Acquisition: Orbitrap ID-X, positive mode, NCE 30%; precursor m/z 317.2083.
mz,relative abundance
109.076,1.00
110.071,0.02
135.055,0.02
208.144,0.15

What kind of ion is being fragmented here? [M+H]+. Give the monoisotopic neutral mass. 316.2012. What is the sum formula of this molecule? C16H24N6O. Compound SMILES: CCn1cc(CN2CC(OC)CC2c2nnc3n2CCC3)cn1.
